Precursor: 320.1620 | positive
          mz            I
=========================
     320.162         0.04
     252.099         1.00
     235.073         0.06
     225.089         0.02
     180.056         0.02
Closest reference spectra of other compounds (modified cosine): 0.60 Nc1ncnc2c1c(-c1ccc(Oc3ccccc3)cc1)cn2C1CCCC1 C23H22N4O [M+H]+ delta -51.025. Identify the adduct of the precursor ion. [M+H]+. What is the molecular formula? C17H17N7. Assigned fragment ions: 252.099 C12H10N7+, 235.073 C12H7N6+. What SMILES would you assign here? Nc1ncnc2c1c(-c1cnc3[nH]ccc3c1)nn2C1CCCC1. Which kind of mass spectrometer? Orbitrap ID-X. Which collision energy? NCE 45%.
